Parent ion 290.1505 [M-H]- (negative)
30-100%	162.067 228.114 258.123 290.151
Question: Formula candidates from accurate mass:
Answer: C15H21N3O3 (-1.8 ppm), C9H22N7O2P (+1.8 ppm), C10H21F4N3O2 (+2.7 ppm), C8H21N9OS (-4.1 ppm), C15H24ClF2N (+4.3 ppm); 8 CHNOPSFCl formulas within 5 ppm
Question: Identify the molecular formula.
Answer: C15H21N3O3
Question: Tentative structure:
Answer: c1(NCC2(OC)CCOCC2)cc(C)nc2onc(C)c12
Question: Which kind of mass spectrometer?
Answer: Orbitrap ID-X
Question: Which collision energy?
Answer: NCE 30
